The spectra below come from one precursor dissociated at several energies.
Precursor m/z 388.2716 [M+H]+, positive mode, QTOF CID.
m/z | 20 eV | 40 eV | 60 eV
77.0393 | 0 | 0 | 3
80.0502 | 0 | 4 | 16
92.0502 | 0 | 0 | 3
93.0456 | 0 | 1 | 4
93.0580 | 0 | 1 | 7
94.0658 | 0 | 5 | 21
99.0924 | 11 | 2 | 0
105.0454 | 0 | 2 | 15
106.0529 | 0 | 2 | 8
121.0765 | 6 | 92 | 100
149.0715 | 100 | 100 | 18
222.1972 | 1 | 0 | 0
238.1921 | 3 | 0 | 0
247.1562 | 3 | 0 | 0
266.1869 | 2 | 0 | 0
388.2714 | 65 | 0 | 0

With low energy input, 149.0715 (C8H9N2O+) is the prominent product ion; with high energy input, 121.0765 (C7H9N2+) is.
1. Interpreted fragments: 149.0715 C8H9N2O+, 121.0765 C7H9N2+, 105.0454 C6H5N2+, 99.0924 C5H11N2+, 94.0658 C6H8N+, 80.0502 C5H6N+
2. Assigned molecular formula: C21H33N5O2
3. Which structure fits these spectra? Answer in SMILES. CC1CCCC(NC(=O)CN2CCN(C(=O)c3cnn(C)c3C3CC3)CC2)C1
